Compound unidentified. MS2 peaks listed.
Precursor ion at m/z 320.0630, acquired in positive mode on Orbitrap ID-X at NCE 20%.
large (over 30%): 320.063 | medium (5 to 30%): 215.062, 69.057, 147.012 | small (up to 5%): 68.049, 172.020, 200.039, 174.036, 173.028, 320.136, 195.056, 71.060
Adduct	[M+H]+
Formula	C12H15ClFN3O2S
Smiles	O=S(=O)(C1CC1)N1CCN(c2ncc(Cl)cc2F)CC1
